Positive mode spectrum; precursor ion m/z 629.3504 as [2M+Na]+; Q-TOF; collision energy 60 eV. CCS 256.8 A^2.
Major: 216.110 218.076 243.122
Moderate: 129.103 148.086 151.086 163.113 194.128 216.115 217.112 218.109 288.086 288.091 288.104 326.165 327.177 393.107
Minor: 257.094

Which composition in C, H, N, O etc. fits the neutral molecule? C14H21N7O
Assigned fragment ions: 216.110 C10H15N3NaO+, 194.128 C10H16N3O+, 151.086 C8H11N2O+
What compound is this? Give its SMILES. CC(C)c1cc(C(=O)NC(C)c2nnnn2C2CC2)nn1C
